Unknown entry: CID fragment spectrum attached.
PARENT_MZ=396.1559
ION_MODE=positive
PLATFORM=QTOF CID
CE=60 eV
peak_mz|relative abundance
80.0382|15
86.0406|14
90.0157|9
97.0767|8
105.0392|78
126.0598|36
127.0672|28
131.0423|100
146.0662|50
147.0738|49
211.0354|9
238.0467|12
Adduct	[M+H]+
Neutral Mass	395.1479
Precursor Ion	C19H24F2N3O2S+
Fragments	147.0738 C6H9F2N2+, 131.0423 C5H5F2N2+, 97.0767 C5H9N2+
Formula	C19H23F2N3O2S
Rdbe	9
Groups	sulfonamide; benzene ring; pyrazole
Smiles	CCc1ccc(C2=CCN(S(=O)(=O)c3c(C(F)F)c(C)nn3C)CC2)cc1
